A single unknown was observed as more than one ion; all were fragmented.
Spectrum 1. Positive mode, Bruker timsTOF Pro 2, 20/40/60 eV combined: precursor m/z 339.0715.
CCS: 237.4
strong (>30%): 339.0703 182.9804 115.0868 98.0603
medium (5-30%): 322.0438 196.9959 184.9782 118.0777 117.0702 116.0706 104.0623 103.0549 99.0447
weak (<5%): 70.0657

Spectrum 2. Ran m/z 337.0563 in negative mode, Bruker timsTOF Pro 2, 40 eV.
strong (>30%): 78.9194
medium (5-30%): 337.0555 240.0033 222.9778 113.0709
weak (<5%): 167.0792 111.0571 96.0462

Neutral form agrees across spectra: 338.0642 from 339.0715 as [M+H]+; 338.0636 from 337.0563 as [M-H]-.
{"formula": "C15H19BrN2O2", "fragments": "from the [M-H]- precursor, 240.0033 C10H11BrNO-; 222.9778 C10H8BrO-; 113.0709 C5H9N2O-; 111.0571 C5H7N2O-; 78.9194 Br-", "smiles": "Cc1cc(CCC(=O)NC2CCC(=O)NC2)ccc1Br"}
